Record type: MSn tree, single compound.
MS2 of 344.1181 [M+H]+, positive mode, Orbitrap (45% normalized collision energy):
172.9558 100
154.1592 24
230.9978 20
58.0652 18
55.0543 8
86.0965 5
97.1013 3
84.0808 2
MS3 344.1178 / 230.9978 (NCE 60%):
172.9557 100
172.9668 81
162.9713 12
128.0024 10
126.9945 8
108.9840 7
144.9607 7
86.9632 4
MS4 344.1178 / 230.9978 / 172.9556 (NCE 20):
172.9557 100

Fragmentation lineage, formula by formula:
C17H24Cl2NO2+, minus C7H15N gives C10H9Cl2O2+, minus C3H6O gives C7H3Cl2O+
FORMULA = C17H23Cl2NO2
SMILES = CC(CN1C(C)CCCC1C)OC(=O)c1ccc(Cl)cc1Cl
